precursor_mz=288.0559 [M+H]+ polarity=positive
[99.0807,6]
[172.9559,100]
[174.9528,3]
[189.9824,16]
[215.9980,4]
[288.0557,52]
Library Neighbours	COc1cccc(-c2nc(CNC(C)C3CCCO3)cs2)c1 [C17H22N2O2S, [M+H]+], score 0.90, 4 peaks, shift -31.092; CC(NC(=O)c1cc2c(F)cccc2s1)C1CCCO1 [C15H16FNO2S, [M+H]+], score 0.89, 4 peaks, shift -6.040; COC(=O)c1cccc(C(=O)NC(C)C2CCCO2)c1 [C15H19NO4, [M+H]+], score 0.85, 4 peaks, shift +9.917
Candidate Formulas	C13H15Cl2NO2 (+2.2 ppm), C9H7F6N3O (-2.5 ppm), C8H17NO6S2 (-3.9 ppm), C11H13NO6S (+7.9 ppm), C9H15F2NO3S2 (+8.6 ppm); 43 CHNOPSFCl formulas within 10 ppm
Formula	C13H15Cl2NO2
Fragments	215.9980 C9H8Cl2NO+, 189.9824 C7H6Cl2NO+, 172.9559 C7H3Cl2O+, 99.0807 C6H11O+
Groups	amide; benzene ring; aryl chloride
Smiles	CC(NC(=O)c1c(Cl)cccc1Cl)C1CCOC1
Instrument	Bruker timsTOF Pro 2
Collision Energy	20 eV
Ccs	157.2
